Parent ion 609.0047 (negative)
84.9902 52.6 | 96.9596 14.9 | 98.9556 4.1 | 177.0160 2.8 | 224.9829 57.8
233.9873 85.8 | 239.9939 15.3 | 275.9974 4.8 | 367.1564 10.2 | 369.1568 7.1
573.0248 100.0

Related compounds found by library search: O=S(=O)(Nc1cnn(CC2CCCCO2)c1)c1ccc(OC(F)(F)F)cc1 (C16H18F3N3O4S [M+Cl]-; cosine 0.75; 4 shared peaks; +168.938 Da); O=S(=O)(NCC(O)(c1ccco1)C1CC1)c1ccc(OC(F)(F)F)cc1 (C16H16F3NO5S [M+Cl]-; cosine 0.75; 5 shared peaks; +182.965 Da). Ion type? [M+Cl]-. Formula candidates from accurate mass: C24H9F2N8O6P (+0.4 ppm), C24H19Cl2F3N2O5S (+1.6 ppm), C23H13F6N2O7P (-2.0 ppm), C27H18Cl2F2N2O4S (+3.6 ppm), C24H18F4O8S2 (-4.6 ppm); 467 CHNOPSFCl formulas within 5 ppm. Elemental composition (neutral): C24H19Cl2F3N2O5S. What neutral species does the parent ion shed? ClH (hydrogen chloride) to 573.0248. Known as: Anticancer agent 7. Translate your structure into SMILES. O=S(=O)(NC1COCC(n2c3ccc(Cl)cc3c3cc(Cl)ccc32)C1O)c1ccc(OC(F)(F)F)cc1. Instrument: Orbitrap ID-X. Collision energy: stepped or merged NCE 15/20/60.
